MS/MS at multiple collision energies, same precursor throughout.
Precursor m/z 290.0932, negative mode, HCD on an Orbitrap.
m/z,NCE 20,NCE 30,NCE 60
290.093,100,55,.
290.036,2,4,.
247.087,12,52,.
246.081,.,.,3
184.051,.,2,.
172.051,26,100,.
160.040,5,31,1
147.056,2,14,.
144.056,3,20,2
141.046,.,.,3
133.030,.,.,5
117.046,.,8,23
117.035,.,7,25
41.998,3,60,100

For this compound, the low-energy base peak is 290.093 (C17H12N3O2-) and the high-energy base peak is 41.998 (CNO-).
- Which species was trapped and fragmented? [M-H]-
- Annotated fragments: 172.051 C9H6N3O-; 160.040 C9H6NO2-; 144.056 C8H6N3-; 117.046 C7H5N2-; 117.035 C8H5O-; 41.998 CNO-
- Which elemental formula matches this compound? C17H13N3O2
- SMILES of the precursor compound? O=C(NCc1nc2ccccc2[nH]1)c1coc2ccccc12
